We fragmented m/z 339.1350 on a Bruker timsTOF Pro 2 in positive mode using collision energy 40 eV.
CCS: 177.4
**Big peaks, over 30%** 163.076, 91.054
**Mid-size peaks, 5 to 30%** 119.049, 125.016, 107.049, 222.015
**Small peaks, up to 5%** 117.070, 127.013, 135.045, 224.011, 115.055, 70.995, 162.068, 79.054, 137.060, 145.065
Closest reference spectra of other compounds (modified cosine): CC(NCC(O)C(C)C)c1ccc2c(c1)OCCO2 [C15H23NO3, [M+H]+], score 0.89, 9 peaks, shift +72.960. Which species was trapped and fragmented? [M+H]+. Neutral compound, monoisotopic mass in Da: 338.1267. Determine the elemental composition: C19H18N2O4. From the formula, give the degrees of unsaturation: 12. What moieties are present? amide, nitrile, benzene ring. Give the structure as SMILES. N#Cc1ccccc1OCC(=O)NCCc1ccc2c(c1)OCCO2. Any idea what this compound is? 2-(2-cyanophenoxy)-N-[2-(2,3-dihydro-1,4-benzodioxin-6-yl)ethyl]acetamide.
